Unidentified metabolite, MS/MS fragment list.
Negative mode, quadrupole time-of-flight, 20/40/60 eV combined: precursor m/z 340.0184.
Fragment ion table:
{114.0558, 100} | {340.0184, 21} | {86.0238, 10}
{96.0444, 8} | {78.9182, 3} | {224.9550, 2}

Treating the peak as [M-H]- leaves a neutral of 340.0184 + 1.0073 = 341.0257 Da.
Allowing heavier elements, C14H16BrNO4 fits at -1.7 ppm (RDBE 7).
Breaking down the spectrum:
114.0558 C5H8NO2-, loss of C9H7BrO2
96.0444 C5H6NO-, loss of C9H9BrO3
86.0238 C3H4NO2-, loss of C11H11BrO2
Identified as COc1ccc(Br)c(CC(=O)NC2(C(=O)O)CCC2)c1 (molecular formula C14H16BrNO4).
